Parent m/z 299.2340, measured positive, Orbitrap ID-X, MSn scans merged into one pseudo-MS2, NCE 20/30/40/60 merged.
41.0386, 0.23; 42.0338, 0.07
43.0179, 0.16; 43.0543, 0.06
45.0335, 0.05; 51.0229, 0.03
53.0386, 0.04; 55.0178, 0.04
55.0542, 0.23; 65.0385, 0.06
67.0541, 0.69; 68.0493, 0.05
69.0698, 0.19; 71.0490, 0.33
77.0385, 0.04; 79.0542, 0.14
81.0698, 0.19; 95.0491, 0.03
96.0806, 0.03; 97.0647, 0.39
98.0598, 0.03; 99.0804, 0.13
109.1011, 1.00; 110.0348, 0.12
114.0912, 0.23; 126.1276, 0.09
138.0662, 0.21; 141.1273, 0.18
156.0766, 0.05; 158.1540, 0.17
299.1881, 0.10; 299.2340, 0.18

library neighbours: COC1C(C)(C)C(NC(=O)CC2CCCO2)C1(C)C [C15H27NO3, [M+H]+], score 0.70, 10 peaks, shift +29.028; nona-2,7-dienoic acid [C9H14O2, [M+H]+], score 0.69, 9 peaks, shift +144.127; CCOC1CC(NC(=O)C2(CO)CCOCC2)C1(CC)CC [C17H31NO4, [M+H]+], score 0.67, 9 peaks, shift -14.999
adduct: [M+H]+
candidate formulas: C16H30N2O3 (+3.6 ppm), C14H27FN6 (-4.7 ppm)
formula: C16H30N2O3
fragments: 109.1011 C8H13+; 97.0647 C6H9O+; 67.0541 C5H7+
rdbe: 3
smiles: C(N)(C(=O)NC1CC(OC)C1(CC)CC)C1CCOCC1
